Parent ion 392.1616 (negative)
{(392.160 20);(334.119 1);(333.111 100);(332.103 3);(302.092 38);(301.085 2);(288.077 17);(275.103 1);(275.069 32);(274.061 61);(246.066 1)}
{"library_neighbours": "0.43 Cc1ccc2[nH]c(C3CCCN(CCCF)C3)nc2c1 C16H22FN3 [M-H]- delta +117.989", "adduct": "[M-H]-", "formula": "C22H23N3O4", "fragments": "302.092 C18H12N3O2-, 288.077 C17H10N3O2-, 274.061 C16H8N3O2-", "rdbe": "13", "class": "Benzodiazines", "smiles": "C#Cc1cccc(Nc2ncnc3cc(OCCOC)c(OCCOC)cc23)c1", "name": "Erlotinib", "instrument": "Orbitrap ID-X", "collision_energy": "NCE 30"}
